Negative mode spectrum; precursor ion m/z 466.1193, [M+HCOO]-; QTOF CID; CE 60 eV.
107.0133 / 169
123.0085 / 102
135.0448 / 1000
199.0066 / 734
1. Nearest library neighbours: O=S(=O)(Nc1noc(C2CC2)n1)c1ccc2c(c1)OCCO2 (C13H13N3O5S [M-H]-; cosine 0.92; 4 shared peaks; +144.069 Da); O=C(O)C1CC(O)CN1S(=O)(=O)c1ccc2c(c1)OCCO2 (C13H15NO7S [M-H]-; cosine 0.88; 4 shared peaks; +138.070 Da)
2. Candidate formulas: C21H16F5N3O (-0.6 ppm), C12H28ClN5O5S2 (-2.2 ppm), C20H23NO7S (+3.7 ppm), C12H27N3O9S2 (+5.3 ppm), C17H25ClFN3O4S (-6.5 ppm); 195 CHNOPSFCl formulas within 10 ppm
3. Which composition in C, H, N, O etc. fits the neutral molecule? C20H23NO7S
4. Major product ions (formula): 199.0066 C8H7O4S-, 135.0448 C8H7O2-, 107.0133 C6H3O2-
5. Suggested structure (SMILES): COc1ccc(OC)c(CNC(=O)CCS(=O)(=O)c2ccc3c(c2)OCCO3)c1
